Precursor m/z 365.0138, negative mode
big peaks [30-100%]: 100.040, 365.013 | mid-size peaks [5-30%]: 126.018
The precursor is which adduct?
[M-H]-
What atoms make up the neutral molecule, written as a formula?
C15H15BrN2O4
Rings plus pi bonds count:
9
Report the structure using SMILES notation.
O=C(NC1(C(=O)O)CC1)C1CCN(c2ccccc2Br)C1=O
MS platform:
Bruker timsTOF Pro 2
Which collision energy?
20 eV
Collision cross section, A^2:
177.1
